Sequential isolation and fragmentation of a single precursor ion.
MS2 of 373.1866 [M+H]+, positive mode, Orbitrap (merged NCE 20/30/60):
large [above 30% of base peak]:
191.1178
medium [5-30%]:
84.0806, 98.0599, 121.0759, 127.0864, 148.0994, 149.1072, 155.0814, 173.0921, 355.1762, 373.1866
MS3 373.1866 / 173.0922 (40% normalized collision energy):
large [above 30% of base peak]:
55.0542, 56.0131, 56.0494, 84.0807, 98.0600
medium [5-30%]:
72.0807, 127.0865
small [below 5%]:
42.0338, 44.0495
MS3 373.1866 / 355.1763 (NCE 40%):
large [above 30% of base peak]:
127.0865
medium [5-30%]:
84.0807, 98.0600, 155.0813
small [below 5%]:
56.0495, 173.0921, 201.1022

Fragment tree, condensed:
C19H25N4O4+, minus H2O gives C19H23N4O3+
Question: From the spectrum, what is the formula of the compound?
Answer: C19H24N4O4
Question: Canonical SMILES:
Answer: CCC1(C)NC(=O)N(CC(=O)Nc2ccc3c(c2)CCCN3C(C)=O)C1=O
